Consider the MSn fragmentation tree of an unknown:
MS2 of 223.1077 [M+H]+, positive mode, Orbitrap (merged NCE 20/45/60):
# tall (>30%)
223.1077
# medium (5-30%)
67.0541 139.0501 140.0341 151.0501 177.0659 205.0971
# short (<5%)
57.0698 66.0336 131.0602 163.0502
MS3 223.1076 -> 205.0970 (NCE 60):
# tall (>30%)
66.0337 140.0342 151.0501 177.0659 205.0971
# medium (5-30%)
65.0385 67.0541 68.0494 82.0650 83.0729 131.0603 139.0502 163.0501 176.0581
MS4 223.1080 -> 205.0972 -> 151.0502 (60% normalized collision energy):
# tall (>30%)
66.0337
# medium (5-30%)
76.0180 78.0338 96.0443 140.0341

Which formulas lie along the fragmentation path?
C11H15N2O3+ -(H2O)-> C11H13N2O2+ -(C4H6)-> C7H7N2O2+
So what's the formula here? C11H14N2O3. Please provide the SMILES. O=C(O)c1ccnc(N2CCCC2CO)c1. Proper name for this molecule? 2-[2-(hydroxymethyl)pyrrolidin-1-yl]pyridine-4-carboxylic acid.
